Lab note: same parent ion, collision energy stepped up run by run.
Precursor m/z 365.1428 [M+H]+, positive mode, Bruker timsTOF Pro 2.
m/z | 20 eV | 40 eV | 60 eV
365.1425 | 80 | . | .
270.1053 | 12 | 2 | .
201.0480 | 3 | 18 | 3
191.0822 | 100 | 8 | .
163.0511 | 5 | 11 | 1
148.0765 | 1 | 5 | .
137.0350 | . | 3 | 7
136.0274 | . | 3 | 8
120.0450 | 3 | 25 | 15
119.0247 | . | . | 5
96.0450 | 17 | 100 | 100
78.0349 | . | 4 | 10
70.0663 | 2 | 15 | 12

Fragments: 270.1053 C12H14F2N3O2+; 201.0480 C8H7F2N2O2+; 70.0663 C4H8N+
Formula: C17H18F2N4O3
Smiles: O=C(Nc1cccnc1OCC(F)F)N1CCC(Oc2cccnc2)C1
